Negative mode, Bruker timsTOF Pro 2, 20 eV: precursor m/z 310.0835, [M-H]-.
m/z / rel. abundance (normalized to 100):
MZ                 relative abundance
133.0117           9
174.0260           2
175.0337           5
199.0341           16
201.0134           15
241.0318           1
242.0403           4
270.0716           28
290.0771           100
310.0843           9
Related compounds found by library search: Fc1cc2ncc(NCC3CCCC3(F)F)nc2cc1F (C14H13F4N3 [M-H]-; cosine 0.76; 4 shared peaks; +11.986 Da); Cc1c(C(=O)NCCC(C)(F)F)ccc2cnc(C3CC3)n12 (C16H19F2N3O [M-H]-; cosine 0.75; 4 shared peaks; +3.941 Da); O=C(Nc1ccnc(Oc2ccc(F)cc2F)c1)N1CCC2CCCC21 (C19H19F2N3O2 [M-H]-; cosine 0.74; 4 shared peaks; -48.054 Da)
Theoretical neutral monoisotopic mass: 311.0904
Give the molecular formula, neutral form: C14H15F2N3OS
For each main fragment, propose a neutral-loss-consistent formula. 290.0771 C14H13FN3OS-, 270.0716 C14H12N3OS-, 242.0403 C12H8N3OS-, 201.0134 C10H5N2OS-, 175.0337 C9H7N2S-
Name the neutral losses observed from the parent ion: FH (hydrogen fluoride) to 290.0771
Substructure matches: urea; benzene ring; thiazole
Compound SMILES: c1ccccc1-c1cnc(NC(=O)N(CC)CC(F)F)s1
